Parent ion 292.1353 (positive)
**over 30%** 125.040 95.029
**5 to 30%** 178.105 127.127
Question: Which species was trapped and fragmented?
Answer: [M+H-H2O]+
Question: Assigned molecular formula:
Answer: C16H20FNO4
Question: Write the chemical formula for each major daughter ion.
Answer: 125.040 C7H6FO+; 95.029 C6H4F+
Question: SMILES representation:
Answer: COc1cccc(C(=O)NC2(C(=O)O)CCC(C)CC2)c1F
Question: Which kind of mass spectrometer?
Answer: Bruker timsTOF Pro 2
Question: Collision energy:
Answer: 40 eV
Question: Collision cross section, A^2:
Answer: 168.3
